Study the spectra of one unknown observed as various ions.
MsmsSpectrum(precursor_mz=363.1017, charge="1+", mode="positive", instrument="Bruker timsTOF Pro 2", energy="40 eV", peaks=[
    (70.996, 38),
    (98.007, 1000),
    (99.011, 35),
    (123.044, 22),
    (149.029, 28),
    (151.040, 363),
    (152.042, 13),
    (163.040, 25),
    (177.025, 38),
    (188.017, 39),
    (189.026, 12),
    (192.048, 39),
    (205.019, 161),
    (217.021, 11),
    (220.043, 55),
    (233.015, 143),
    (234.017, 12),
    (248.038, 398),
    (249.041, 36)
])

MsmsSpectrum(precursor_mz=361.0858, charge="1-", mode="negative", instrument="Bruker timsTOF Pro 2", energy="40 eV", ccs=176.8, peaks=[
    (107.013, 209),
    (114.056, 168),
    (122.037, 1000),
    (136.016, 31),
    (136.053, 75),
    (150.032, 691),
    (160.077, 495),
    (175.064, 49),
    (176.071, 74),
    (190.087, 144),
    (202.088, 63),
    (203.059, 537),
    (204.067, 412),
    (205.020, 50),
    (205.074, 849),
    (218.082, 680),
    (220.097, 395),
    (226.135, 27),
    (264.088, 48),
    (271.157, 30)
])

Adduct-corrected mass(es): 362.0944 from 363.1017 as [M+H]+; 362.0931 from 361.0858 as [M-H]-.
Which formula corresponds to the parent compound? C17H18N2O5S
Which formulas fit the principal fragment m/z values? from the [M-H]- precursor, 218.082 C12H12NO3-; 205.074 C11H11NO3-; 203.059 C11H9NO3-; 150.032 C8H6O3-; 122.037 C7H6O2-
2D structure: OC(=O)C1CCCN1C(=O)c1ccc(OCc2cscn2)c(OC)c1
